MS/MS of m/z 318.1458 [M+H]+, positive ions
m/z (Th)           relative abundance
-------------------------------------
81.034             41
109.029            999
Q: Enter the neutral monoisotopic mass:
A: 317.1376
Q: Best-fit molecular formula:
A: C16H19N3O4
Q: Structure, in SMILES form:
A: Cc1cc(C(=O)N2CCOC(C)C2c2nc(C3CC3)no2)co1
Q: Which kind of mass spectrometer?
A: Bruker timsTOF Pro 2
Q: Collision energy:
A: 40 eV
Q: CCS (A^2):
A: 173.8
